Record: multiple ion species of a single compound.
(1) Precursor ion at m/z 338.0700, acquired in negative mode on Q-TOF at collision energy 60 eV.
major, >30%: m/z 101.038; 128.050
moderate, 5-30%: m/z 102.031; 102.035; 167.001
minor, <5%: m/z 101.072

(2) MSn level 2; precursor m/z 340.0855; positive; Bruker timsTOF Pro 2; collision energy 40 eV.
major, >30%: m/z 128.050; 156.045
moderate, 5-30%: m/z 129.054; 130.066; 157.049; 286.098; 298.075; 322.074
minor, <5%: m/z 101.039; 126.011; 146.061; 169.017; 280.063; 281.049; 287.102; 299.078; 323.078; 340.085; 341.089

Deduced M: 339.0773 from 338.0700 as [M-H]-, 339.0782 from 340.0855 as [M+H]+.
Predicted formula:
C18H14ClN3O2
Peak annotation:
from the [M-H]- precursor, 167.001 C7H4ClN2O-; 128.050 C9H6N-; 102.035 C7H4N-
Annotation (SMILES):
c1ccc2c(C(=O)Nc3ccc(Cl)c(NC(C)=O)c3)cncc2c1
